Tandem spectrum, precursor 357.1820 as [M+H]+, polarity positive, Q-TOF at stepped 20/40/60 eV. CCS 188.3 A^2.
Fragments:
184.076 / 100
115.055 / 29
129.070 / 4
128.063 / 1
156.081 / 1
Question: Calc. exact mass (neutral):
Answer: 356.1736
Question: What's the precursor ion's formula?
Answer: C20H25N2O4+
Question: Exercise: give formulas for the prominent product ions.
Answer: 184.076 C12H10NO+
Question: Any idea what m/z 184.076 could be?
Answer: C12H10NO+
Question: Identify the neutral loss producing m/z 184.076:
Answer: C8H15NO3
Question: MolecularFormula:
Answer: C20H24N2O4
Question: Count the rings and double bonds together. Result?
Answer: 10
Question: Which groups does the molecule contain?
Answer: carboxylic acid, amide, benzene ring
Question: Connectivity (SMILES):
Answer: c1ccc(-c2ccc(C(=O)N(CCC(=O)O)C3CCOCC3)n2C)cc1
